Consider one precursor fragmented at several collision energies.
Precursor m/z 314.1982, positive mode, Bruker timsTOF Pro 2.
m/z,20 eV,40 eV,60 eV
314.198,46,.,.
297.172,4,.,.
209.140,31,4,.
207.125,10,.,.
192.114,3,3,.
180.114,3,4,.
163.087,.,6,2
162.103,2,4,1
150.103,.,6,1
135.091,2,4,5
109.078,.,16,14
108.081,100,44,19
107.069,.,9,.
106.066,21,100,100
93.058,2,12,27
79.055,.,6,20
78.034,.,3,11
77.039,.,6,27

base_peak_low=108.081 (C7H10N+); base_peak_high=106.066 (C7H8N+)
Q: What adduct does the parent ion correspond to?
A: [M+H]+
Q: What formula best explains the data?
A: C17H23N5O
Q: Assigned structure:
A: C1C(c2cnn(C)c2C)C(C(N)=O)CN1Cc1cccnc1C
